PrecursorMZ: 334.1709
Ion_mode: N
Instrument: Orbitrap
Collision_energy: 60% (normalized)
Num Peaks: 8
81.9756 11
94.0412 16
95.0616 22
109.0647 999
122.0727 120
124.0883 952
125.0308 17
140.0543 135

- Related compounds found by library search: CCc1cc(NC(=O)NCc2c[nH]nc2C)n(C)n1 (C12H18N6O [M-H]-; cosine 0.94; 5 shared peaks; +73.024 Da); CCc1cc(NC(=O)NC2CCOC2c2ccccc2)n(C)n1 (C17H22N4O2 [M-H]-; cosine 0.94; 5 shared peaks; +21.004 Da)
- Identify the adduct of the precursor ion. [M-H]-
- Mass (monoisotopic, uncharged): 335.1780
- Top-ranked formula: C16H25N5OS
- Number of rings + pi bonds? 7
- Give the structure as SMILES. CCc1cc(NC(=O)NC(C)c2nc(C(C)(C)C)cs2)n(C)n1
